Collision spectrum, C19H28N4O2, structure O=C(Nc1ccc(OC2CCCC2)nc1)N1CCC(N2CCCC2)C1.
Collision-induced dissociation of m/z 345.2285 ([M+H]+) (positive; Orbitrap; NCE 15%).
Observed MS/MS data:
141.1385/999 [C8H17N2+], 205.0971/469 [C11H13N2O2+], 345.2282/250 [C19H29N4O2+], 137.0345/244 [C6H5N2O2+], 277.1661/82 [C14H21N4O2+]
